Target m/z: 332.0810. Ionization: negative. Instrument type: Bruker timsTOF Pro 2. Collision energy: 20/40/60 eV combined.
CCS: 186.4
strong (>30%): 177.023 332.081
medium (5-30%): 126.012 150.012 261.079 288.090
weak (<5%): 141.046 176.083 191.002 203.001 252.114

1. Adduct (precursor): [M-H]-
2. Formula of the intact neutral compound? C16H16ClN3O3
3. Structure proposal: c1(-n2cc(C(=O)NC(C)(C(=O)O)C3CC3)cn2)cccc(Cl)c1
